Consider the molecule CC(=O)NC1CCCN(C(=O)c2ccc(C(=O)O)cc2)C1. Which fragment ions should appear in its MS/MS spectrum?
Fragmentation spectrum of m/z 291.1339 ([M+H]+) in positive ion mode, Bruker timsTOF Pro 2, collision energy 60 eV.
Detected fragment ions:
- > 30 %: 149.0264; 121.0290 [C7H5O2+]
- 5–30 %: 93.0341 [C6H5O+]; 84.0813 [C5H10N+]; 103.0183 [C7H3O+]; 75.0235 [C6H3+]
- ≤ 5 %: 65.0391 [C5H5+]; 74.0156 [C6H2+]
